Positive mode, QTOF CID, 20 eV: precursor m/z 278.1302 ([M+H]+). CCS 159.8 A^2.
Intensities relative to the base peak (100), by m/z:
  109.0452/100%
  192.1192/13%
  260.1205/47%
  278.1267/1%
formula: C14H16FN3O2
smiles: CC(C)(C)c1c(C(=O)O)nnn1Cc1ccccc1F
